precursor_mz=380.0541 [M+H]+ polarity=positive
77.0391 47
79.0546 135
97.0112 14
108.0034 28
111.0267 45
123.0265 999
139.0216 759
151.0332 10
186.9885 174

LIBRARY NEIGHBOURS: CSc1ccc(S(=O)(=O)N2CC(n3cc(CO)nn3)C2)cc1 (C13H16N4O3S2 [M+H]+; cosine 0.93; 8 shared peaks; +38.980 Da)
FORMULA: C16H14FN3O3S2
FRAGMENTS: 186.9885 C7H7O2S2+; 123.0265 C7H7S+; 111.0267 C6H7S+; 79.0546 C6H7+; 77.0391 C6H5+
RDBE: 11
GROUPS: sulfonamide, thioether, benzene ring, aryl fluoride
SMILES: CSc1ccc(S(=O)(=O)NCc2noc(-c3cccc(F)c3)n2)cc1
INSTRUMENT: Bruker timsTOF Pro 2
COLLISION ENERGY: 40 eV
CCS: 187.3
